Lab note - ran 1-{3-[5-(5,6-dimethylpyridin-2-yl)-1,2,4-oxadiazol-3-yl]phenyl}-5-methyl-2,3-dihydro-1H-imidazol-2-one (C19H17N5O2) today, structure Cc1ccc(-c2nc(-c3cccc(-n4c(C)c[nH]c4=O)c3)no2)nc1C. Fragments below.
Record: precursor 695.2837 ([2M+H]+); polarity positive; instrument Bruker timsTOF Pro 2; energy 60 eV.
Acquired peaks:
{"moz": [77.039, 79.054, 106.066, 124.076, 134.061, 152.072, 348.144], "i": [37, 36, 999, 77, 306, 30, 113], "label": ["C6H5+", "C6H7+", "C7H8N+", "", "", "", "C19H18N5O2+"]}
CCS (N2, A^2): 261.8
